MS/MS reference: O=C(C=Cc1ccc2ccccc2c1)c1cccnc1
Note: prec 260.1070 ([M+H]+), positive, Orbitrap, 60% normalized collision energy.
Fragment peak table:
78.0339	9	C5H4N+
80.0496	100	C5H6N+
104.0496	12	C7H6N+
132.0446	18	C8H6NO+
152.0623	14	C12H8+
153.0701	44	C12H9+
181.0653	17	C13H9O+
241.0892	6	C18H11N+
